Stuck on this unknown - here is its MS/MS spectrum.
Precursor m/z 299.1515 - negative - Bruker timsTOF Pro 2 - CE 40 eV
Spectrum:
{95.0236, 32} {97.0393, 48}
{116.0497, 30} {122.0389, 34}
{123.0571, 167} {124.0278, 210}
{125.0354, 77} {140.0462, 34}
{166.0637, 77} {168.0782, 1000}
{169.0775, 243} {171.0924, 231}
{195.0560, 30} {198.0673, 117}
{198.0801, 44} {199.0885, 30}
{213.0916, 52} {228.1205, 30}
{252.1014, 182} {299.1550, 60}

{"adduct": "[M-H]-", "neutral_mass": "300.1586", "precursor_ion": "C16H19N4O2-", "fragments": "171.0924 C11H11N2-, 169.0775 C11H9N2-, 168.0782 C7H10N3O2-, 166.0637 C7H8N3O2-, 124.0278 C5H4N2O2-", "formula": "C16H20N4O2", "rdbe": "9", "groups": "amide; pyridine; pyrazole", "smiles": "CCN(C(=O)c1cc(O)n(C)n1)C1CCCc2cccnc21"}
